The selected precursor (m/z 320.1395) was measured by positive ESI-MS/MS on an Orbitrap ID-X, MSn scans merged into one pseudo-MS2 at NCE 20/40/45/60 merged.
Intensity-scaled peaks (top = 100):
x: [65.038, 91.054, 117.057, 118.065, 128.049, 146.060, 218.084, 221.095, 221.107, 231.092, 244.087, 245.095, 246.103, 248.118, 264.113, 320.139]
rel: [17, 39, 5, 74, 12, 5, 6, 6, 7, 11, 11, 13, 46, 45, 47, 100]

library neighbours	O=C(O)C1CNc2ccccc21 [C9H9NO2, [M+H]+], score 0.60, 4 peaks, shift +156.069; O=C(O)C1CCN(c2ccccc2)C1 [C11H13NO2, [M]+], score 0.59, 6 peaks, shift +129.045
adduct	[M+H]+
candidate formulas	C19H17N3O2 (+0.5 ppm), C13H23Cl2N5 (-2.6 ppm), C10H23ClFN3O5 (+3.8 ppm), C9H23FN3O6P (+4.3 ppm); 21 CHNOPSFCl formulas within 5 ppm
formula	C19H17N3O2
fragments	264.113 C16H14N3O+, 246.103 C16H12N3+, 118.065 C8H8N+
groups	ester; aniline nitrogen; benzene ring; pyrimidine
smiles	CCOC(=O)c1nc(N2CCc3ccccc32)c2ccccc2n1
